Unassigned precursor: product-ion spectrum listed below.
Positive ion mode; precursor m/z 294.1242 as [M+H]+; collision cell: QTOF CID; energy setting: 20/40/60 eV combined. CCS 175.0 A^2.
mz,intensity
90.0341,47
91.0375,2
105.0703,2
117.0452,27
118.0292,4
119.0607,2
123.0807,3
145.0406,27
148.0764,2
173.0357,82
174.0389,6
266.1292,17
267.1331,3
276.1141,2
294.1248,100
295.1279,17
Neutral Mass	293.1164
Precursor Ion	C17H16N3O2+
Fragments	266.1292 C16H16N3O+; 173.0357 C9H5N2O2+; 145.0406 C8H5N2O+; 118.0292 C7H4NO+; 117.0452 C7H5N2+; 90.0341 C6H4N+
Neutral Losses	CO (carbon monoxide) to 266.1292
Formula	C17H15N3O2
Rdbe	12
Groups	amide, benzene ring
Smiles	Cc1cc(C)cc(NC(=O)c2cccc(-c3ncon3)c2)c1
